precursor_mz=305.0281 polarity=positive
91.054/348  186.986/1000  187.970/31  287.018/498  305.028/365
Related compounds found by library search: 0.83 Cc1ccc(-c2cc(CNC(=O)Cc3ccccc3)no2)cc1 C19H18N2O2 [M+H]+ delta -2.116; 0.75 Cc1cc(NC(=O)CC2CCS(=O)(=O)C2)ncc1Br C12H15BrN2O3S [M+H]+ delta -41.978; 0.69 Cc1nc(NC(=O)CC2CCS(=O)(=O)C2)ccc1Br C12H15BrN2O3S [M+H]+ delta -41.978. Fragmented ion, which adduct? [M+H]+. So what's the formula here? C14H13BrN2O. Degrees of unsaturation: 9. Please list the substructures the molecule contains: amide, benzene ring, pyridine, aryl bromide. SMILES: Cc1nc(NC(=O)Cc2ccccc2)ccc1Br. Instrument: Orbitrap ID-X. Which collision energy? NCE 30.
